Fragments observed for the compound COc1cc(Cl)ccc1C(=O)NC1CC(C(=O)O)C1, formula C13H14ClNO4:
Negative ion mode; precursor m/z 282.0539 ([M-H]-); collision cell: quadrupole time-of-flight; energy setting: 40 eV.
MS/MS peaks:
196.0175=100[C9H7ClNO2-] 126.9953=47[C6H4ClO-] 169.0063=9[C8H6ClO2-] 151.9905=9[C7H3ClNO-] 170.0622=8[C11H8NO-] 191.0137=6 97.0276=4[C5H5O2-]
Collision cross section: 165.1
